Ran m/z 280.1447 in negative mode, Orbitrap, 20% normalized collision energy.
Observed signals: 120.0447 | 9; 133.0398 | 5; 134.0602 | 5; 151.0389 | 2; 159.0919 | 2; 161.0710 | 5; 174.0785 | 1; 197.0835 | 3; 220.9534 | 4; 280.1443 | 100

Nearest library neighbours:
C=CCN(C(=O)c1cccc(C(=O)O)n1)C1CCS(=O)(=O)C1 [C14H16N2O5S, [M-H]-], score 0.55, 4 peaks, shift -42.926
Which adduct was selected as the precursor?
[M-H]-
What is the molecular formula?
C17H19N3O
Present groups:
phenol, aniline nitrogen, benzene ring
What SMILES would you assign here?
Cc1ccc(N(CC2=NCCN2)c2cccc(O)c2)cc1
Which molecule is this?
phentolamine
